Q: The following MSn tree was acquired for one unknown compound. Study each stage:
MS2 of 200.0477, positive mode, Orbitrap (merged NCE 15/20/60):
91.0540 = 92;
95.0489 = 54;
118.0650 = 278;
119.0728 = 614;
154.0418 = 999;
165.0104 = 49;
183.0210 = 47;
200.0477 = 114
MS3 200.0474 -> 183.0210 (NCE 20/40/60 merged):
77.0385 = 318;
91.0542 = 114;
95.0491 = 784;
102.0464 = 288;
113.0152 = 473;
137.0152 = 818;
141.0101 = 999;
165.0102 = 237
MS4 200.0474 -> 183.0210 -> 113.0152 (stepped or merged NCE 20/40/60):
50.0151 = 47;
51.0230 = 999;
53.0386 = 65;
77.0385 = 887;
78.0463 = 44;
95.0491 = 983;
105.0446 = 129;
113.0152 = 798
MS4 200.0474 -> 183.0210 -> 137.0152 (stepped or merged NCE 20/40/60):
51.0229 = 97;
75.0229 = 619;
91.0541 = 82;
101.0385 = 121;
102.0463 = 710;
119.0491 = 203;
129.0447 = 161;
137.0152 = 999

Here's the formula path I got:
C9H11ClNO2+ -(H3N)-> C9H8ClO2+ -(C3H2O2)-> C6H6Cl+
C9H11ClNO2+ -(H3N)-> C9H8ClO2+ -(CH2O2)-> C8H6Cl+
ADDUCT	[M+H]+
FORMULA	C9H10ClNO2
NAME	Fenclonine
SMILES	NC(Cc1ccc(Cl)cc1)C(=O)O
